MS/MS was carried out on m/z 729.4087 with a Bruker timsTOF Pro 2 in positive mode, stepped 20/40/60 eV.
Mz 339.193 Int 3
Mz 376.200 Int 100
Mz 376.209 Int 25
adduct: [2M+Na]+
formula: C21H27N3O2
